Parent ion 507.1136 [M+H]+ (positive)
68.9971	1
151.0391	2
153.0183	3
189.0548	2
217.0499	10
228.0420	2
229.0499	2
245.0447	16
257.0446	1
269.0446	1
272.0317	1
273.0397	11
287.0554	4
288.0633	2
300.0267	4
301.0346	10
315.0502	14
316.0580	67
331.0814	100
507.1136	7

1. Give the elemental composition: C23H22O13
2. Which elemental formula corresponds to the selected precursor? C23H23O13+
3. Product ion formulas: 331.0814 C17H15O7+; 316.0580 C16H12O7+; 315.0502 C16H11O7+; 301.0346 C15H9O7+; 300.0267 C15H8O7+; 287.0554 C15H11O6+; 273.0397 C14H9O6+; 245.0447 C13H9O5+
4. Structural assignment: COc1cc(-c2oc3cc(OC4OC(C(=O)O)C(O)C(O)C4O)cc(O)c3c(=O)c2OC)ccc1O
5. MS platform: Orbitrap ID-X, MSn scans merged into one pseudo-MS2
6. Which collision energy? merged NCE 20/30/40/60
